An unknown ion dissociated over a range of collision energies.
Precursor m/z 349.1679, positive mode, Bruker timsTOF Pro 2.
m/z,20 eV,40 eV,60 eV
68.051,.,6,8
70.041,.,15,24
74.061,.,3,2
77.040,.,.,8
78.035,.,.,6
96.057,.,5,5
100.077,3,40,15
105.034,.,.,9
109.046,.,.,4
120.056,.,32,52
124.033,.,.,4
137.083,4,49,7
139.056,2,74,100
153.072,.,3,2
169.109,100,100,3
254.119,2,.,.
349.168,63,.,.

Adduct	[M+H]+
Fragments	139.056 C8H8FO+, 100.077 C5H10NO+, 70.041 C2H4N3+
Formula	C17H21FN4O3
Smiles	COc1ccc(CCC(=O)N2CC(OC)CC2c2ncn[nH]2)cc1F
